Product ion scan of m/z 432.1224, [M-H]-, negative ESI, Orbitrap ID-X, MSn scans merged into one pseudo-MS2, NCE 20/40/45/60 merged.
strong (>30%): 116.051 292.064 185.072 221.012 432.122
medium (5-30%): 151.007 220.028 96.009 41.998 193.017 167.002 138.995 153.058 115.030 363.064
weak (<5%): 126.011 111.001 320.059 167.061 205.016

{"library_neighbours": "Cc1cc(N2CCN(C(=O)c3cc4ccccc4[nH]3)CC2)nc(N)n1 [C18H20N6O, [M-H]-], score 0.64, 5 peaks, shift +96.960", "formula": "C23H20ClN5O2", "smiles": "O=C(c1cc2ccccc2[nH]1)N1CCN(c2ccc(=O)n(-c3ccc(Cl)cc3)n2)CC1", "name": "2-(4-CHLOROPHENYL)-6-[4-(1H-INDOLE-2-CARBONYL)PIPERAZIN-1-YL]-2,3-DIHYDROPYRIDAZIN-3-ONE"}
